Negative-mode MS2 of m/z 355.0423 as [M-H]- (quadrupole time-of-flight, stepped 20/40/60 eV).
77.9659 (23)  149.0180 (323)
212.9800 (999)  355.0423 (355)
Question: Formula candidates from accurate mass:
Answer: C14H16N2O5S2 (-1.4 ppm), C23H10F2S (+6.9 ppm), C8H18F2N2O7S2 (-7.8 ppm), C13H8F4N6S (+8.0 ppm), C9H13F5N2O5S (+8.5 ppm); 154 CHNOPSFCl formulas within 10 ppm
Question: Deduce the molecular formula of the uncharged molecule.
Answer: C14H16N2O5S2
Question: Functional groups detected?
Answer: carboxylic acid, sulfonamide, pyridine, thiophene
Question: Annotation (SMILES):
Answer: O=C(O)C1(CNS(=O)(=O)c2cnc3ccsc3c2)CCOCC1
Question: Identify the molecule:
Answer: 4-({thieno[3,2-b]pyridine-6-sulfonamido}methyl)oxane-4-carboxylic acid
